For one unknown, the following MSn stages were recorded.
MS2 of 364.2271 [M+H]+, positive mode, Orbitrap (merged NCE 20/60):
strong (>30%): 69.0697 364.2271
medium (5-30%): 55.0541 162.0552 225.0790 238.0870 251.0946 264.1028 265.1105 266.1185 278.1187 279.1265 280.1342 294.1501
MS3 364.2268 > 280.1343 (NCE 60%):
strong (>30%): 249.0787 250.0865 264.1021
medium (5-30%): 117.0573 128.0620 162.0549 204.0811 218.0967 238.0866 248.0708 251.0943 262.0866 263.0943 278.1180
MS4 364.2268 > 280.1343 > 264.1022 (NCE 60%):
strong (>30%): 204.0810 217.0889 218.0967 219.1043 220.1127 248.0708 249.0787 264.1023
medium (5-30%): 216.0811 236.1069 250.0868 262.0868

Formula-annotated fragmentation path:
C24H30NO2+ -(C6H12)-> C18H18NO2+ -(CH4)-> C17H14NO2+
Formula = C24H29NO2
Class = Tetralins
Smiles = Cc1cc2c(cc1C1(c3ccc(C(=O)O)cn3)CC1)C(C)(C)CCC2(C)C
